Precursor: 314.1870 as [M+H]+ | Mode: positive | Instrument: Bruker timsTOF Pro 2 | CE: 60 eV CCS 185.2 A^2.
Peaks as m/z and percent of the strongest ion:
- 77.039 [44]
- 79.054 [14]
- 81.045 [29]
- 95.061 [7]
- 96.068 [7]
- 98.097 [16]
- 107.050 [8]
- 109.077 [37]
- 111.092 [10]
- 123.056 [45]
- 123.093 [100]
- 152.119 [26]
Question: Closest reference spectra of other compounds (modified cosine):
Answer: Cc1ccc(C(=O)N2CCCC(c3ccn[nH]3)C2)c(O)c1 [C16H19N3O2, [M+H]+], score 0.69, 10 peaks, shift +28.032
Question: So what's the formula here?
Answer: C18H23N3O2
Question: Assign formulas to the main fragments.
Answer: 152.119 C8H14N3+; 123.056 C6H7N2O+; 98.097 C6H12N+; 81.045 C4H5N2+; 77.039 C6H5+
Question: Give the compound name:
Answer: 1-(1,3-dimethyl-1H-pyrazole-5-carbonyl)-4-(phenoxymethyl)piperidine
Question: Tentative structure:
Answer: Cc1cc(C(=O)N2CCC(COc3ccccc3)CC2)n(C)n1
